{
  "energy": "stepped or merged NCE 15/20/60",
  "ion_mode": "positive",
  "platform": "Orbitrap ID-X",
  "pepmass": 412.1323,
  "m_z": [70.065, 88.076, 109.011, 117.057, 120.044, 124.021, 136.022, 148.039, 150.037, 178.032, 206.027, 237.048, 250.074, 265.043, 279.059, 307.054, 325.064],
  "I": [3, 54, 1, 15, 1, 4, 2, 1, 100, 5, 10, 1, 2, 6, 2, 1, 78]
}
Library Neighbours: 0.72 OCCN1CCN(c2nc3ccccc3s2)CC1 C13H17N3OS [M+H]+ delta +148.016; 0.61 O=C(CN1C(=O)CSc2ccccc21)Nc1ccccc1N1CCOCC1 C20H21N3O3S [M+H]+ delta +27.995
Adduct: [M+H]+
Neutral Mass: 411.1253
Candidate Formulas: C21H21N3O4S (-0.6 ppm), C21H27ClFNS2 (-1.8 ppm), C12H20F6N5O2P (-2.1 ppm), C18H19F6NO3 (-4.6 ppm), C21H18FN3O5 (+4.8 ppm); 90 CHNOPSFCl formulas within 5 ppm
Formula: C21H21N3O4S
Fragments: 325.064 C17H13N2O3S+, 206.027 C10H8NO2S+, 150.037 C8H8NS+, 117.057 C8H7N+, 88.076 C4H10NO+
Smiles: O=C(CN1C(=O)CSc2ccccc21)Nc1ccccc1C(=O)N1CCOCC1
